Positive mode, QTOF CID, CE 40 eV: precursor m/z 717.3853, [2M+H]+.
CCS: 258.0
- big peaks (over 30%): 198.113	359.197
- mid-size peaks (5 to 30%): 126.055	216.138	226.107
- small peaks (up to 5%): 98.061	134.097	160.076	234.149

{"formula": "C20H26N2O4", "rdbe": "9", "smiles": "CC(C)C(OC(=O)C1CCC(=O)NC1)C(=O)N1CCCc2ccccc21"}
